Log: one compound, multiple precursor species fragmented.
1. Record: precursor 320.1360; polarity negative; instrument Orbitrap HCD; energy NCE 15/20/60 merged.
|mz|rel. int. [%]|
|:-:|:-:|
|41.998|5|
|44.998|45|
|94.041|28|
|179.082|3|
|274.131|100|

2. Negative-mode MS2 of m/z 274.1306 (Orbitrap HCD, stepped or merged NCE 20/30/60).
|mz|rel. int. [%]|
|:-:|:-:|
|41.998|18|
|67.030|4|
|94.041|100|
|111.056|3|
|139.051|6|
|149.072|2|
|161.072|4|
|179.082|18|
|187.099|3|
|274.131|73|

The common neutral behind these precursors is 275.1378 from 320.1360 as [M+HCOO]-; 275.1379 from 274.1306 as [M-H]-.
1. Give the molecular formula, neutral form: C13H17N5O2
2. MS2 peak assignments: from the [M-H]- precursor, 179.082 C9H11N2O2-, 161.072 C9H9N2O-, 139.051 C6H7N2O2-, 94.041 C4H4N3-, 67.030 C3H3N2-
3. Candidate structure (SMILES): Cc1noc(C2CC(O)C(CNc3cnccn3)C2)n1
4. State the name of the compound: (1R,2R,4S)-4-(3-methyl-1,2,4-oxadiazol-5-yl)-2-{[(pyrazin-2-yl)amino]methyl}cyclopentan-1-ol
